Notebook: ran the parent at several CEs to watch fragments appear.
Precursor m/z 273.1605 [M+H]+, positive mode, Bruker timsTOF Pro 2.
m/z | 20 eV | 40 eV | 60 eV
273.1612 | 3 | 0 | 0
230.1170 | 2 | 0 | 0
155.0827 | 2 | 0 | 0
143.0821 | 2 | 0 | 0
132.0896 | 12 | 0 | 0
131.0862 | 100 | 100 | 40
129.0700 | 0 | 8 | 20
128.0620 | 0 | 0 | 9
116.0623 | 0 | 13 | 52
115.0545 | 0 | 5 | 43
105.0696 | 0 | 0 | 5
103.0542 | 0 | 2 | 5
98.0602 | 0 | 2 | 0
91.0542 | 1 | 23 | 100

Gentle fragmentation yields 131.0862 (C10H11+) as the main ion, while stronger fragmentation makes 91.0542 (C7H7+) the main ion.
1. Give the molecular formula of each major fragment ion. 131.0862 C10H11+, 129.0700 C10H9+, 116.0623 C9H8+, 115.0545 C9H7+, 91.0542 C7H7+
2. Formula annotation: C16H20N2O2
3. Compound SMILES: CN1CC(C(=O)NCc2ccc3c(c2)CCC3)CC1=O
